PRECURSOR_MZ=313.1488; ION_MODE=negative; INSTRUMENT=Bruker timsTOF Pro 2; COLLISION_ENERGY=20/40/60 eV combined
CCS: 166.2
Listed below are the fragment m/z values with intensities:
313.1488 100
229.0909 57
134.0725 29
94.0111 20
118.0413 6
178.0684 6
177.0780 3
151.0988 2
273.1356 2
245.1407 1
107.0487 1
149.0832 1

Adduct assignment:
[M-H]-
Candidate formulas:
C14H20F2N4O2 (+2.1 ppm), C9H21ClF2N8 (+4.8 ppm), C20H18N4 (+9.3 ppm); 32 CHNOPSFCl formulas within 10 ppm
What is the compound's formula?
C14H20F2N4O2
Identify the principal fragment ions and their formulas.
229.0909 C9H11F2N4O-; 134.0725 C7H8N3-; 94.0111 C2H2F2NO-
Top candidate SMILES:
O=C(N1CCCCC1c1nc[nH]n1)C(F)(F)C1(O)CCCC1
